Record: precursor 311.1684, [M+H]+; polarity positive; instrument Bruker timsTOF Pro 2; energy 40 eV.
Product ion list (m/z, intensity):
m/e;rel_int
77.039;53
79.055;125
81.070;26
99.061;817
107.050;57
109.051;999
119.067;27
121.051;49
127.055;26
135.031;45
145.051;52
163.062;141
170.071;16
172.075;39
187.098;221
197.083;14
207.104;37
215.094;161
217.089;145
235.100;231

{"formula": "C15H20F2N4O", "smiles": "CC(C)(C)n1cc(C#N)c(NC(=O)C2CCC(F)(F)CC2)n1", "name": "N-(1-tert-butyl-4-cyano-1H-pyrazol-3-yl)-4,4-difluorocyclohexane-1-carboxamide"}
